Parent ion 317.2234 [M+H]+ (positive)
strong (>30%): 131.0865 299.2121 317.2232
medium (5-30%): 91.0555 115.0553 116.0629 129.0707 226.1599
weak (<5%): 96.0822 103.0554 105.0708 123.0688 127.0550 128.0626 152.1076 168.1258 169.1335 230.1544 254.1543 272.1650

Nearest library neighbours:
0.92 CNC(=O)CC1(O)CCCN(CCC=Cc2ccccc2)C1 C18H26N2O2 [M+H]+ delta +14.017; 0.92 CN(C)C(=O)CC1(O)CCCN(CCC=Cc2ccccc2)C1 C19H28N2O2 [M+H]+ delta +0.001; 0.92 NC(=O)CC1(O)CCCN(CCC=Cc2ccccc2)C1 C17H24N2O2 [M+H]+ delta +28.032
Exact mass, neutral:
316.2151
Chemical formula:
C19H28N2O2
Label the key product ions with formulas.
299.2121 C19H27N2O+; 131.0865 C10H11+; 91.0555 C7H7+
Report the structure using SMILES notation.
CN(C)C(=O)CC1(O)CCCN(Cc2cccc(C3CC3)c2)C1
Instrument:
Bruker timsTOF Pro 2
CE:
20/40/60 eV combined
Collision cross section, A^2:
181.3
